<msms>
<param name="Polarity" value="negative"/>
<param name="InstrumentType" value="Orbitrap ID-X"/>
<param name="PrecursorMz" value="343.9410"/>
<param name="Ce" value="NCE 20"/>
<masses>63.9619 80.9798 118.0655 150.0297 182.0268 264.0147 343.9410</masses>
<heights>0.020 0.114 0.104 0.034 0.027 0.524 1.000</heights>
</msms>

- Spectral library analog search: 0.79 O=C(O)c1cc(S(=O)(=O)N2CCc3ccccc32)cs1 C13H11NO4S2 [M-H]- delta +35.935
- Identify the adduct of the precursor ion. [M-H]-
- Monoisotopic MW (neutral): 344.9493
- Chemical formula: C12H12BrNO2S2
- Main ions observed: 264.0147 C12H10NO2S2-, 118.0655 C8H8N-, 80.9798 C4HS-
